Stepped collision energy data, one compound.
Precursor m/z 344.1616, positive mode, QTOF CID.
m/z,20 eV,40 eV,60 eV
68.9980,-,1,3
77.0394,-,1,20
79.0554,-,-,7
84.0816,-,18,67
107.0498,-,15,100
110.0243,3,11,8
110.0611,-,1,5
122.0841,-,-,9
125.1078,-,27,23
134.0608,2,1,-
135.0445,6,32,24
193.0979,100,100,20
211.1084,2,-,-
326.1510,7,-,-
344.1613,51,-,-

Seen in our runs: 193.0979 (C10H13N2O2+) tops the low-energy scan, 107.0498 (C7H7O+) tops the high-energy scan.
adduct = [M+H]+
fragments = 193.0979 C10H13N2O2+; 135.0445 C8H7O2+; 125.1078 C7H13N2+; 107.0498 C7H7O+; 77.0394 C6H5+
formula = C18H21N3O4
smiles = Cc1nc(C(C)(C)C)[nH]c(=O)c1C(=O)NCc1ccc(C(=O)O)cc1
